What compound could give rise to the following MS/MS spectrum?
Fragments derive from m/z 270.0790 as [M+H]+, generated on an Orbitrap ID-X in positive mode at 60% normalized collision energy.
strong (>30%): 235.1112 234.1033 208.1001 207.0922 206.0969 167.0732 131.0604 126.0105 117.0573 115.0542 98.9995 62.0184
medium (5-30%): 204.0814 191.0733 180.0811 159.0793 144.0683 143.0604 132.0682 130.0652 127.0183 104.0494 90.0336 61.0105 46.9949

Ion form [M+H]+; neutral M computed as 270.0790 - 1.0073 = 269.0717.
Mass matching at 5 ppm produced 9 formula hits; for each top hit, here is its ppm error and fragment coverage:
C15H12ClN3 -0.9 ppm, 93%
C10H9F2N5O2 -2.6 ppm, 68%
C11H13FN3O2P -4.5 ppm, 72%
Assigning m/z 234.1033 as C15H12N3+ works for C15H12ClN3; the same peak has no subformula in C11H13FN3O2P.
Since C15H12ClN3 explains more fragment intensity than any rival, it was chosen (-0.9 ppm, RDBE 11).
Given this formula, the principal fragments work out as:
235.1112 C15H13N3+, loss of a chlorine radical (Cl)
234.1033 C15H12N3+, loss of hydrogen chloride (ClH)
167.0732 C12H9N+, loss of C3H4ClN2
159.0793 C9H9N3+, loss of C6H4Cl
144.0683 C9H8N2+, loss of C6H5ClN
143.0604 C9H7N2+, loss of C6H6ClN
127.0183 C6H6ClN+, loss of C9H7N2
126.0105 C6H5ClN+, loss of C9H8N2
90.0336 C6H4N+, loss of C9H9ClN2
Each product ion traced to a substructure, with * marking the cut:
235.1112 *c1ccc(Nc2cccc(-c3cn[nH]c3)c2)cc1
234.1033 *c1ccc(Nc2cccc(-c3cn[nH]c3)c2)cc1
167.0732 *c1ccc(Nc2cccc(*)c2)cc1
159.0793 *Nc1cccc(-c2cn[nH]c2)c1
The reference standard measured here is GKI-1, C15H12ClN3, Clc1ccc(Nc2cccc(-c3cn[nH]c3)c2)cc1.
